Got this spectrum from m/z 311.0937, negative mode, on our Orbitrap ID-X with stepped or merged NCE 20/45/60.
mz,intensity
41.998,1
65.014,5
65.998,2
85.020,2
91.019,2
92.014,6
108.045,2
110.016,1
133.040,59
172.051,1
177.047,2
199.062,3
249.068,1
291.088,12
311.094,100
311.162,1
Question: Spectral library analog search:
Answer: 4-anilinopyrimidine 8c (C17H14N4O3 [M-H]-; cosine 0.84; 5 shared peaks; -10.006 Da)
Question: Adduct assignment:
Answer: [M-H]-
Question: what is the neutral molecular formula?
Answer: C16H13FN4O2
Question: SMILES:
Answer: Oc1cccc(Nc2ncc(F)c(Nc3cccc(O)c3)n2)c1
